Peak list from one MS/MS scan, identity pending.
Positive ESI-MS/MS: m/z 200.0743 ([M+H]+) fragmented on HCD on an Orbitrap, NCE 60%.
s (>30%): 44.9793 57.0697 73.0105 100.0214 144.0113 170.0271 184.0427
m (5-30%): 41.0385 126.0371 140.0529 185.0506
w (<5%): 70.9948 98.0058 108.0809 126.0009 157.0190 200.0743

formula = C9H13NO2S
smiles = Cc1nc(C(C)(C)C)sc1C(=O)O
name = 2-tert-butyl-4-methyl-1,3-thiazole-5-carboxylic acid
